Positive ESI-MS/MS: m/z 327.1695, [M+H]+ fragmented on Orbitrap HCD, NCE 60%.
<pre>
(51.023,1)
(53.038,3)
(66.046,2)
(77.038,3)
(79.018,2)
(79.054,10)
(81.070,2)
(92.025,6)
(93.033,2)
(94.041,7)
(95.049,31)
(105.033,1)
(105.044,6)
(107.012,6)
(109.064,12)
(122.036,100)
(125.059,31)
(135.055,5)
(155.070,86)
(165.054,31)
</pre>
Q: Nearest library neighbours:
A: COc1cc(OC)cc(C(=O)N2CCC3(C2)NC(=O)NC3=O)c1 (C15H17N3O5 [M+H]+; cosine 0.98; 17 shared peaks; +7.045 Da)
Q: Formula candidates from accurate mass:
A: C14H23ClN6O (+0.1 ppm), C14H31ClN2S2 (+1.5 ppm), C19H22N2O3 (-2.5 ppm), C19H25ClF2 (+2.9 ppm), C12H27N2O6P (+4.8 ppm); 20 CHNOPSFCl formulas within 5 ppm
Q: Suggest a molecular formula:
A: C19H22N2O3
Q: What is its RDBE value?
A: 10
Q: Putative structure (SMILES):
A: COc1cc(OC)cc(C(=O)N2CCC(Nc3ccccc3)C2)c1
Q: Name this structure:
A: 1-(3,5-dimethoxybenzoyl)-N-phenylpyrrolidin-3-amine
